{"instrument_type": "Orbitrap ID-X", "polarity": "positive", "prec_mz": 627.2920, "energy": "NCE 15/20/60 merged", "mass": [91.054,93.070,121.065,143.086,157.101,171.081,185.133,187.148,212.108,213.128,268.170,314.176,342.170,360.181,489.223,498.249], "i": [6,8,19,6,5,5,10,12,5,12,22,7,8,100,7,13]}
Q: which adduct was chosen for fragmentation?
[M+H-H2O]+
Based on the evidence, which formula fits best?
C33H44N2O11
Class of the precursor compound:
Pentacarboxylic acids and derivatives
Compound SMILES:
CC=CC=CC=CC(=O)OC1C(NC(CCC(=O)O)C(=O)O)C2=C(C(=O)N(C(CCC(=O)O)C(=O)O)C2)C2(C)CCCC(C)(C)C12
